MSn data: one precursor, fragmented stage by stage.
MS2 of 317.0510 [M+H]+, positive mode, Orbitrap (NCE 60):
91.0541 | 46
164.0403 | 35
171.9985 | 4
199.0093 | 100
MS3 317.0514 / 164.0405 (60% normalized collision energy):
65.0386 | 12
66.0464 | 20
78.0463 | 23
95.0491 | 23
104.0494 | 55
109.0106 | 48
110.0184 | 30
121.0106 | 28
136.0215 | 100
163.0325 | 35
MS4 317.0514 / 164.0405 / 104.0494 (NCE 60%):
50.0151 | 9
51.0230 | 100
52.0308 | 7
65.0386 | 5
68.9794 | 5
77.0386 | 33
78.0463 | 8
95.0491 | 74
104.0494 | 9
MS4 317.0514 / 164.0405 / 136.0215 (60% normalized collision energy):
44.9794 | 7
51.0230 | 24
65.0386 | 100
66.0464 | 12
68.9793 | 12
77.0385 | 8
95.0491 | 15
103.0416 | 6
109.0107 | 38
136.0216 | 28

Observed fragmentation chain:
C16H14ClN2OS+, minus C8H6ClO gives C8H8N2S+, minus CH2NS gives C7H6N+
C16H14ClN2OS+, minus C8H6ClO gives C8H8N2S+, minus CH2N gives C7H6NS+
1. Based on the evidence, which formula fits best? C16H13ClN2OS
2. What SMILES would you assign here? Cc1cc2sc(NC(=O)Cc3ccccc3)nc2cc1Cl
